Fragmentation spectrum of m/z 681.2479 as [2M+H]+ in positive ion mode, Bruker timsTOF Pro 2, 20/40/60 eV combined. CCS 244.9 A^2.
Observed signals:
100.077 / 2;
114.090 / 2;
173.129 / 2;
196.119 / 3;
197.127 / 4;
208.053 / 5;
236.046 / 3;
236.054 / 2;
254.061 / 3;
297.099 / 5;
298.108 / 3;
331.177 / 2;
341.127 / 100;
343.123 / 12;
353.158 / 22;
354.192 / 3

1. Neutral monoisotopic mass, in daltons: 340.1190
2. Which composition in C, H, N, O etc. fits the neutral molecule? C16H21ClN2O4
3. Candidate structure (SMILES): O=C(COc1ccccc1Cl)N1CC(O)C(N2CCOCC2)C1
